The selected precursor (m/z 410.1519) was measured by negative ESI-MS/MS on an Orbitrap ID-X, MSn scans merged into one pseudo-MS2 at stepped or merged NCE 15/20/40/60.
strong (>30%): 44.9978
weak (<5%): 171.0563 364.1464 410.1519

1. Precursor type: [M+HCOO]-
2. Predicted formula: C21H20FN3O2
3. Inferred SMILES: NC(=O)c1cn(CC(=O)N2CCCC2c2ccc(F)cc2)c2ccccc12
